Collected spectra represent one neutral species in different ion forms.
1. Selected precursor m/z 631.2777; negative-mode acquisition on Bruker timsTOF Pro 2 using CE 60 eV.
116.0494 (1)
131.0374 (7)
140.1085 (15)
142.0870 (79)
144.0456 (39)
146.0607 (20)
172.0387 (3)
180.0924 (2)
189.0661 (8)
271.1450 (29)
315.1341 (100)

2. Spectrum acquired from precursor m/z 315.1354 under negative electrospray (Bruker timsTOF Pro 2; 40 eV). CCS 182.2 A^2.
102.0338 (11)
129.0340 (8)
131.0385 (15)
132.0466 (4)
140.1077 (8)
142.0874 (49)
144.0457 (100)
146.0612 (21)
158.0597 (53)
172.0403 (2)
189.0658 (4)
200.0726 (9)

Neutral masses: 316.1425 from 631.2777 as [2M-H]-; 316.1427 from 315.1354 as [M-H]-.
Q: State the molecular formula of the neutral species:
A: C17H20N2O4
Q: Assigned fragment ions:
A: from the [2M-H]- precursor, 315.1341 C17H19N2O4-, 271.1450 C16H19N2O2-, 146.0607 C9H8NO-, 144.0456 C9H6NO-, 142.0870 C7H12NO2-
Q: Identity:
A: 2-{1-[2-(1-oxo-2,3-dihydro-1H-isoindol-2-yl)acetyl]piperidin-4-yl}acetic acid
Q: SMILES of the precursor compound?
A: O=C(O)CC1CCN(C(=O)CN2Cc3ccccc3C2=O)CC1
